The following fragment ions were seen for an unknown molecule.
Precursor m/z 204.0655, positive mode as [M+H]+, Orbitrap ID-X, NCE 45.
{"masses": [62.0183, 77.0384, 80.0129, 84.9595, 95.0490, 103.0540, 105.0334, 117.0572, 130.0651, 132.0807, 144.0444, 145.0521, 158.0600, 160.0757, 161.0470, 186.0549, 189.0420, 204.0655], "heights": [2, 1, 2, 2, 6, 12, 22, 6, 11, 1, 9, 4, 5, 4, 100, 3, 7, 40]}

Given [M+H]+, one obtains M = 204.0655 - 1.0073 = 203.0582 Da.
At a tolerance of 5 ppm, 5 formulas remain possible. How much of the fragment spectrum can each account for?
C11H9NO3 -0.1 ppm, 98%
C9H11F2NS +1.0 ppm, 15%
C6H10ClN5O +4.1 ppm, 5%
C6H12F3NOS -4.7 ppm, 1%
C5H10N5O2P +5.0 ppm, 76%
Discriminating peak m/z 158.0600: C11H9NO3 explains as C10H8NO+; C5H10N5O2P has no candidate.
Result: C11H9NO3 explains the most MS/MS signal at -0.1 ppm, RDBE 8.
Going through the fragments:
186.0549 C11H8NO2+, loss of water (H2O)
160.0757 C10H10NO+, loss of carbon dioxide (CO2)
158.0600 C10H8NO+, loss of formic acid (or H2O + CO) (CH2O2)
145.0521 C9H7NO+, loss of C2H3O2
144.0444 C9H6NO+, loss of acetic acid (C2H4O2)
130.0651 C9H8N+, loss of C2H2O3
117.0572 C8H7N+, loss of C3H3O3
The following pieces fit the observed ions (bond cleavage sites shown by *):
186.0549 *C(=O)Cc1cc(-c2ccccc2)on1
160.0757 *Cc1cc(-c2ccccc2)on1
158.0600 *Cc1cc(-c2ccccc2)on1
145.0521 *c1cc(-c2ccccc2)on1
The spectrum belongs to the C11H9NO3 compound O=C(O)Cc1cc(-c2ccccc2)on1.
A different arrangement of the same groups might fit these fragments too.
